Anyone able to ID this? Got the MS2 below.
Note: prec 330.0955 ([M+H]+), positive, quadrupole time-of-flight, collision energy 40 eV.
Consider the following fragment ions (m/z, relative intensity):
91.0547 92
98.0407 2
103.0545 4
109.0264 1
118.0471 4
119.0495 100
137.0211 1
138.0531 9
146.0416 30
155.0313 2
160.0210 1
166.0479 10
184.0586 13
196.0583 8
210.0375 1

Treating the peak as [M+H]+ leaves a neutral of 330.0955 - 1.0073 = 329.0882 Da.
Taking C15H14F3NO4 from the 67 candidates at 10 ppm (+2.2 ppm error, RDBE 8).
Main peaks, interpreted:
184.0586 C6H9F3NO2+, loss of C9H6O2
166.0479 C6H7F3NO+, loss of C9H8O3
146.0416 C6H6F2NO+, loss of C9H9FO3
119.0495 C8H7O+, loss of C7H8F3NO3
91.0547 C7H7+, loss of C8H8F3NO4; benzyl/tropylium
Formula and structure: C15H14F3NO4; O=C(C1COc2ccccc21)N1CCC(C(=O)O)(C(F)(F)F)C1
This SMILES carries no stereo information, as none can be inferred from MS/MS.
